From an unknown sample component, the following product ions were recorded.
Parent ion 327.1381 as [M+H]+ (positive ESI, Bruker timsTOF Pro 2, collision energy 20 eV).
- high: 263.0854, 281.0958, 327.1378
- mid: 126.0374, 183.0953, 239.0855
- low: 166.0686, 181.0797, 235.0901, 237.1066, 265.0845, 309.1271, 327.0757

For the [M+H]+ case the neutral comes to 327.1381 - 1.0073 = 326.1308 Da.
10 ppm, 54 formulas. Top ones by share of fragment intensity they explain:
C14H20FN4O2P +0.1 ppm, 55%
C15H22N2O4S +2.4 ppm, 97%
C10H23ClN6O2S +5.1 ppm, 94%
C16H15FN6O +5.2 ppm, 84%
C9H23N6O3PS +5.6 ppm, 97%
Result: C15H22N2O4S (+2.4 ppm, RDBE 6). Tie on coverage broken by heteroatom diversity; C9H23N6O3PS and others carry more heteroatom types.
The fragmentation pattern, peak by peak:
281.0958 C13H17N2O3S+, loss of ethanol (C2H6O)
263.0854 C13H15N2O2S+, loss of C2H8O2
239.0855 C11H15N2O2S+, loss of C4H8O2
183.0953 C9H15N2S+, loss of C6H8O4
126.0374 C6H8NS+, loss of C9H15NO4
Matched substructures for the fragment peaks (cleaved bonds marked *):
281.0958 *C(=O)CC(O)C(=O)N1CCC(c2nc(C)cs2)CC1
263.0854 *C(=O)CC(*)C(=O)N1CCC(c2nc(C)cs2)CC1
239.0855 *C(O)C(=O)N1CCC(c2nc(C)cs2)CC1
183.0953 *N1CCC(c2nc(C)cs2)CC1
Compound: CCOC(=O)CC(O)C(=O)N1CCC(c2nc(C)cs2)CC1; Formula: C15H22N2O4S
